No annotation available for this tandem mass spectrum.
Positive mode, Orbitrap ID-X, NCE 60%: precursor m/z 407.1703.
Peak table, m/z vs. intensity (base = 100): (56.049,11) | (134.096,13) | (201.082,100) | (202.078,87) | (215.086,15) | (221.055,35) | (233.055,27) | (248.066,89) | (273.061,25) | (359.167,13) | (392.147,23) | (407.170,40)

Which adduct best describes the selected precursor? [M+H]+. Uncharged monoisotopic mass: 406.1627. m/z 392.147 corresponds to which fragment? C22H21FN4S+. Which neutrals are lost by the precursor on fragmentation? CH3 (a methyl radical) to 392.147. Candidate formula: C23H23FN4S. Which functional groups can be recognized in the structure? aniline nitrogen, benzene ring, imidazole, thiazole, aryl fluoride. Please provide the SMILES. C(C)c1cc(Nc2nc(-c3ccc(-n4cnc(C)c4)c(F)c3)cs2)c(C)cc1C.
